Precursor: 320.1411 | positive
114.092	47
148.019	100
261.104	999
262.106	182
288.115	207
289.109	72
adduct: [M+H]+
formula: C16H18FN3O3
smiles: CNC(=O)C1(COC)CCCN1C(=O)c1ccc(F)c(C#N)c1
name: 1-(3-cyano-4-fluorobenzoyl)-2-(methoxymethyl)-N-methylpyrrolidine-2-carboxamide
instrument: Bruker timsTOF Pro 2
collision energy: 20 eV
ccs: 174.9
